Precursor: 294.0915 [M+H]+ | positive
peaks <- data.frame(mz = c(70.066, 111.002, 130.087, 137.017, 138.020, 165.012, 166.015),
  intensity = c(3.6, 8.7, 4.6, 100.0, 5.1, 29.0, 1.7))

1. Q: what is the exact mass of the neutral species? 293.0834
2. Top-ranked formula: C13H15N3O3S
3. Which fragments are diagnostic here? 70.066 = pyrrolinium (proline/pyrrolidine immonium)
4. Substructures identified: ester, amide, methoxy, pyrrolidine, imidazole, thiazole
5. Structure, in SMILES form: COC(=O)C1CCCN1C(=O)Cc1cn2ccsc2n1
6. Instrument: Bruker timsTOF Pro 2
7. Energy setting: 40 eV
8. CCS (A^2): 165.2
